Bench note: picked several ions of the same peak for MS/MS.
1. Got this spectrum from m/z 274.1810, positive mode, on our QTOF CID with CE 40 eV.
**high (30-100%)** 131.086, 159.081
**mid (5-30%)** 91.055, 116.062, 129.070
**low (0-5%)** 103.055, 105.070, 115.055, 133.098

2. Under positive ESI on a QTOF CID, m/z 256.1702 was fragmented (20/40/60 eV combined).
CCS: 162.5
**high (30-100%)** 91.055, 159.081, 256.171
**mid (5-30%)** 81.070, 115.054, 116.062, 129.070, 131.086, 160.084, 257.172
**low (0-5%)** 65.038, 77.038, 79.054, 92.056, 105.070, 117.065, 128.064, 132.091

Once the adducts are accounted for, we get 273.1737 from 274.1810 as [M+H]+, 273.1735 from 256.1702 as [M+H-H2O]+.
Formula: C17H23NO2
Fragments: from the [M+H-H2O]+ precursor, 159.081 C11H11O+, 131.086 C10H11+, 116.062 C9H8+, 115.054 C9H7+, 91.055 C7H7+
Smiles: Cc1ccc(C(=O)NCC(CO)C2CC2)c2c1CCC2
